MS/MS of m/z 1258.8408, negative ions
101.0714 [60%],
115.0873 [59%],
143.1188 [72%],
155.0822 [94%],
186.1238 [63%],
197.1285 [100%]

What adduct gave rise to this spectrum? [M+HCOO]-. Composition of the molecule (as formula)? C63H111N11O12. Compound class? Peptidomimetics / Peptoid-peptide hybrids. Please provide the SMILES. C=CC=CCC(C)C(O)C1C(=O)NC(CC)C(=O)N(C)CC(=O)N(C)C(CC(C)C)C(=O)NC(C(C)C)C(=O)N(C)C(CC(C)C)C(=O)NC(C)C(=O)NC(C)C(=O)N(C)C(CC(C)C)C(=O)N(C)C(CC(C)C)C(=O)N(C)C(C(C)C)C(=O)N1C. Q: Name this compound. Voclosporin. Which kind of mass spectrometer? Orbitrap ID-X. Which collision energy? NCE 60%.
